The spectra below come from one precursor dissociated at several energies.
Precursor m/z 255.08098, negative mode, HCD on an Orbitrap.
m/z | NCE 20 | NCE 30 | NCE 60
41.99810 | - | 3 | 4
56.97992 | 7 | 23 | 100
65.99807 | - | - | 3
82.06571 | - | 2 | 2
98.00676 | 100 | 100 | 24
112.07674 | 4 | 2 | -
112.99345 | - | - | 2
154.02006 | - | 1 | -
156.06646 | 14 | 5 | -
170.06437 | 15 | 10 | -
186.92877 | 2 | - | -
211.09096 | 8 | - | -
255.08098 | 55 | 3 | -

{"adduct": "[M-H]-", "fragments": "156.06646 C7H10NO3-; 98.00676 C4H4NS-", "formula": "C11H16N2O3S", "smiles": "Cc1ncc(C(=O)NC(CC(C)C)C(=O)O)s1"}
